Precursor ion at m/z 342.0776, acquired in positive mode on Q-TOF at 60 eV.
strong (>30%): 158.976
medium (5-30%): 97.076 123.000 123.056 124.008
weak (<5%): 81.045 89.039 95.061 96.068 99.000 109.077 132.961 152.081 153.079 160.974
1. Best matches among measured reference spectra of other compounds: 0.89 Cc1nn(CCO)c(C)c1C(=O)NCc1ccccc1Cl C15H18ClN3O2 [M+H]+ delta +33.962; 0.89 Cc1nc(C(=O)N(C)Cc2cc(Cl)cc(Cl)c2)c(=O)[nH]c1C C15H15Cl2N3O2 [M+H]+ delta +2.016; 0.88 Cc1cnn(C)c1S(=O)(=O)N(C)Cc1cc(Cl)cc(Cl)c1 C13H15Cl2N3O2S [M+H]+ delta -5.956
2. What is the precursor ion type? [M+H]+
3. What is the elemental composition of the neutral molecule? C15H17Cl2N3O2
4. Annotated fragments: 158.976 C7H5Cl2+, 124.008 C7H5Cl+, 123.056 C6H7N2O+, 123.000 C7H4Cl+, 97.076 C5H9N2+
5. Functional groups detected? amide, alcohol, benzene ring, pyrazole, aryl chloride
6. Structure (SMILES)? Cc1cc(C(=O)N(CCO)Cc2ccc(Cl)c(Cl)c2)n(C)n1
